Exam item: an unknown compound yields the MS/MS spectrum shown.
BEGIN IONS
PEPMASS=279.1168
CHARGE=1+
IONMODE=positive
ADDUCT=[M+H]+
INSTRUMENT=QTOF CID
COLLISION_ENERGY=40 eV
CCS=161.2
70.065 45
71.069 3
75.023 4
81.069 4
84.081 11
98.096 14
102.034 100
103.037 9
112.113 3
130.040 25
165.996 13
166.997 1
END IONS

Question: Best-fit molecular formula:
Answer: C14H18N2O2S
Question: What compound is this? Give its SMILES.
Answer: N#Cc1cccc(S(=O)(=O)N2CCCCCCC2)c1
